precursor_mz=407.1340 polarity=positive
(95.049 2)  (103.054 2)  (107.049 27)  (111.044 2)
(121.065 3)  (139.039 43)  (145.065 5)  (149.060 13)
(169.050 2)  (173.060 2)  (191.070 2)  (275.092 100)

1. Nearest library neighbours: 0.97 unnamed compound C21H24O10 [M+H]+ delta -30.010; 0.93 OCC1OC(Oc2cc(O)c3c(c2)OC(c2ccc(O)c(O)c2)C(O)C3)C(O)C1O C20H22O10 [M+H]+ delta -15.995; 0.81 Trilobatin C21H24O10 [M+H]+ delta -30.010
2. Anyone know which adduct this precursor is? [M+H]+
3. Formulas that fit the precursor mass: C11H24F2N6O4S2 (-0.3 ppm), C20H22O9 (+0.8 ppm), C14H20F6N4OS (+1.3 ppm), C26H24Cl2 (+3.0 ppm), C15H24Cl2N6O3 (-4.9 ppm); 92 CHNOPSFCl formulas within 5 ppm
4. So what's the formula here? C20H22O9
5. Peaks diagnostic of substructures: 107.049 = hydroxybenzyl
6. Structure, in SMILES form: C(O)C1OC(Oc2cc(O)c3c(c2)OC(c2ccc(O)cc2)C(O)C3)C(O)C1O
7. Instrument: Orbitrap ID-X
8. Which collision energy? stepped or merged NCE 15/20/60
